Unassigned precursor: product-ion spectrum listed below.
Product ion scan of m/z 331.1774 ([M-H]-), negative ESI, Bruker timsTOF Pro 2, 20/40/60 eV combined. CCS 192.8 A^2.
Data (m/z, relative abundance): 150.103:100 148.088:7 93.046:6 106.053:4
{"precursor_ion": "C17H23N4O3-", "fragments": "150.103 C8H12N3-, 148.088 C8H10N3-, 93.046 C5H5N2-", "formula": "C17H24N4O3", "smiles": "COCC(NC(=O)N1CCC(c2c[nH]cn2)CC1)c1ccc(C)o1"}
